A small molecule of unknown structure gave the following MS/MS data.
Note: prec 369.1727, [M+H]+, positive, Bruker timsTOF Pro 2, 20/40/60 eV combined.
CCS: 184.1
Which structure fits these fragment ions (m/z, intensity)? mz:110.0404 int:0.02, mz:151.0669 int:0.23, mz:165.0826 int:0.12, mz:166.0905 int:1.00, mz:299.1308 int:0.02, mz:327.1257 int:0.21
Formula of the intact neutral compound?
C20H21FN4O2
Compound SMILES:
Cc1cc(C(=O)N2CCN(C)c3cc(F)ccc32)c2c(C(C)C)noc2n1
